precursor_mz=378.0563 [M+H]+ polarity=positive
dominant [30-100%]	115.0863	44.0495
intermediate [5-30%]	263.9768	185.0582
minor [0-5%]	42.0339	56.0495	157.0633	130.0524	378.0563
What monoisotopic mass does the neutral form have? 377.0487. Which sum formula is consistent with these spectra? C15H16BrN5O2. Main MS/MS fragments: 263.9768 C10H7BrN3O+, 185.0582 C10H7N3O+, 115.0863 C5H11N2O+, 56.0495 C3H6N+, 44.0495 C2H6N+, 42.0339 C2H4N+. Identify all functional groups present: lactam; urea; benzene ring; pyrazole; aryl bromide. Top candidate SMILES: CN1CCC(NC(=O)Nc2cnn(-c3ccccc3Br)c2)C1=O. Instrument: Orbitrap ID-X, MSn scans merged into one pseudo-MS2. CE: stepped or merged NCE 15/20/40/60.
